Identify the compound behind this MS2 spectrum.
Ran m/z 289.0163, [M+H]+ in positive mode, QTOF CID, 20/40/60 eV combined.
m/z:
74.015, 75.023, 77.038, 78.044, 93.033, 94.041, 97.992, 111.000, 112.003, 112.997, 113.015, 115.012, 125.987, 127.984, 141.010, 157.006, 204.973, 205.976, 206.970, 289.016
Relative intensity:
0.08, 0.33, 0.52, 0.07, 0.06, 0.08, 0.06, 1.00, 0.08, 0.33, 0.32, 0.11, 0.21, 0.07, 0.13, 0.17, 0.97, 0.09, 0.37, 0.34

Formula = C9H9ClN4O3S
Smiles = COc1ccc(Cl)cc1S(=O)(=O)Nc1nc[nH]n1
